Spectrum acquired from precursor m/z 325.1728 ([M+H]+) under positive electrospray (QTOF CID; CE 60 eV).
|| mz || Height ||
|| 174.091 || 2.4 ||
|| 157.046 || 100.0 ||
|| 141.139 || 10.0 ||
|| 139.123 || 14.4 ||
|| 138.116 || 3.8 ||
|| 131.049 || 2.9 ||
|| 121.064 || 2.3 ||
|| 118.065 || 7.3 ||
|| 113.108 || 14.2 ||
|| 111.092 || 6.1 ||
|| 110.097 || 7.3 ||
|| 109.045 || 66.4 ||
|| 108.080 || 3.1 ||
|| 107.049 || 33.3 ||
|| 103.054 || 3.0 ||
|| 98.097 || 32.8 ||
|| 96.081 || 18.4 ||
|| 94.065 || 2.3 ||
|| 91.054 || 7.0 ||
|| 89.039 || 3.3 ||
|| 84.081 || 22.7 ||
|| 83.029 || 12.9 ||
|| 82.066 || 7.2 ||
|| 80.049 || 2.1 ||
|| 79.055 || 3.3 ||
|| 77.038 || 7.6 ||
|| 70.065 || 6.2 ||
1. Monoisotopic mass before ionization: 324.1649
2. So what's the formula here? C17H22F2N2O2
3. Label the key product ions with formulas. 157.046 C8H7F2O+, 109.045 C7H6F+, 107.049 C7H7O+
4. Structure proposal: O=C(Cc1cccc(OC(F)F)c1)N1CCCN2CCCC2C1
